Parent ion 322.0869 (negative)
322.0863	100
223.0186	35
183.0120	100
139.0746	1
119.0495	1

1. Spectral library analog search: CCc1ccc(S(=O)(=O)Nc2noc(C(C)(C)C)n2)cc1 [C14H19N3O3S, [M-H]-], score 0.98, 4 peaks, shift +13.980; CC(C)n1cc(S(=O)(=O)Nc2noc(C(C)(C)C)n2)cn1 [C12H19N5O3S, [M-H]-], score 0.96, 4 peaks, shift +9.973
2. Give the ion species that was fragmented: [M-H]-
3. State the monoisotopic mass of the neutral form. 323.0940
4. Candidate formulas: C14H17N3O4S (+0.6 ppm), C17H14ClN5 (+1.2 ppm), C7H20ClFN5O4P (+5.0 ppm), C18H9N7 (+6.9 ppm), C17H19ClFNS (+9.6 ppm); 65 CHNOPSFCl formulas within 10 ppm
5. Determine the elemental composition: C14H17N3O4S
6. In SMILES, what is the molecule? CC(C)(C)c1nc(NS(=O)(=O)c2ccc3c(c2)CCO3)no1
7. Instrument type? Bruker timsTOF Pro 2
8. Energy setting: 20 eV
9. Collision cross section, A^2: 178.7
